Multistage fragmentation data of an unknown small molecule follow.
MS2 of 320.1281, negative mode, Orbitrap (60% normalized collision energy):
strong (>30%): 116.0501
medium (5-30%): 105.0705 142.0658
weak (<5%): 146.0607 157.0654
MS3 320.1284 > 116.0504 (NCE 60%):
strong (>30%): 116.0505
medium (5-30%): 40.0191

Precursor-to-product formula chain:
C20H18NO3- -(C12H12O3)-> C8H6N-
{"adduct": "[M-H]-", "formula": "C20H19NO3", "smiles": "Cc1ccc(C(=O)CC(C(=O)O)c2c[nH]c3ccccc23)c(C)c1", "name": "Auxinole"}
